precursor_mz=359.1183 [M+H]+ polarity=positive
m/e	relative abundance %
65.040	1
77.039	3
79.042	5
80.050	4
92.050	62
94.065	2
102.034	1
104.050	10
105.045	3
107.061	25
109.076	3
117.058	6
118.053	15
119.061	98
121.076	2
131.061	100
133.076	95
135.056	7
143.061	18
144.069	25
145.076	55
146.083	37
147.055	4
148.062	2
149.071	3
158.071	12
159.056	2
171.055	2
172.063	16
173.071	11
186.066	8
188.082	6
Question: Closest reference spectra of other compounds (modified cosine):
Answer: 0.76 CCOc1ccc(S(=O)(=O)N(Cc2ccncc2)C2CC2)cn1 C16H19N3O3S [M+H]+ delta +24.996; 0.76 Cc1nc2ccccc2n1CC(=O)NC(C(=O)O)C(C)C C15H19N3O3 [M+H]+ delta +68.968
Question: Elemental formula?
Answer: C17H18N4O3S
Question: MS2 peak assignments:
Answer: 133.076 C8H9N2+, 131.061 C8H7N2+, 119.061 C7H7N2+
Question: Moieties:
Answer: amide, sulfone, benzene ring, pyridine, imidazole
Question: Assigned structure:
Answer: CS(=O)(=O)Cc1nc2ccccc2n1CC(=O)NCc1ccccn1
Question: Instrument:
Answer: Bruker timsTOF Pro 2
Question: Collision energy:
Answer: 60 eV
Question: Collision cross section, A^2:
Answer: 177.9
